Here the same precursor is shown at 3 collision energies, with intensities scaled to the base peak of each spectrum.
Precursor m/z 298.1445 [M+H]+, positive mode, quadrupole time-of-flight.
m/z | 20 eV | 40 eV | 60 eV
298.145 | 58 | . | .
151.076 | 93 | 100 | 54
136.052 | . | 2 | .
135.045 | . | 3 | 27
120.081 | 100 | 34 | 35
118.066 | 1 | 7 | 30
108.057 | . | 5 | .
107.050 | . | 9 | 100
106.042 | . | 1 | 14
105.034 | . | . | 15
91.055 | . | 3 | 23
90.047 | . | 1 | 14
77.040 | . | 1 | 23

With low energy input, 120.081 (C8H10N+) is the prominent product ion; with high energy input, 107.050 (C7H7O+) is.
Question: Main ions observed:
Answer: 151.076 C9H11O2+; 135.045 C8H7O2+; 120.081 C8H10N+; 118.066 C8H8N+; 107.050 C7H7O+; 106.042 C7H6O+; 105.034 C7H5O+; 91.055 C7H7+
Question: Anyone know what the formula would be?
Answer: C18H19NO3
Question: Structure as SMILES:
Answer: c12ccccc1CCN2C(=O)Cc1ccc(OC)c(OC)c1
